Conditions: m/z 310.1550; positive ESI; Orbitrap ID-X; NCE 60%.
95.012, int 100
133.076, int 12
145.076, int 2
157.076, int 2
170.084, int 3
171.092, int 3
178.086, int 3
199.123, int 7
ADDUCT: [M+H]+
FORMULA: C18H19N3O2
FRAGMENTS: 199.123 C13H15N2+, 178.086 C10H12NO2+, 171.092 C11H11N2+, 170.084 C11H10N2+, 133.076 C8H9N2+, 95.012 C5H3O2+
SMILES: Cn1c(C2CCCCN2C(=O)c2ccco2)nc2ccccc21
